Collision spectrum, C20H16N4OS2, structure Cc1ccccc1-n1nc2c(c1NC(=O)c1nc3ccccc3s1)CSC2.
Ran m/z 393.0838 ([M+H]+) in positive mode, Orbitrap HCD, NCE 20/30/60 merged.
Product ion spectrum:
# 30-100%
258.0694 136.0212 393.0838
# 5-30%
225.0896 145.0756 215.0637 212.0818 185.0707 224.0818 230.0746
# 0-5%
197.0944 189.0478
